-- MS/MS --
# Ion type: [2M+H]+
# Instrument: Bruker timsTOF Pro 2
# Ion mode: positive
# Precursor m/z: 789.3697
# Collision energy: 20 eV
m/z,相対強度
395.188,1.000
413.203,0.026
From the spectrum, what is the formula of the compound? C22H23FN4O2. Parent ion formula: C44H47F2N8O4+. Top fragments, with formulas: 395.188 C22H24FN4O2+.
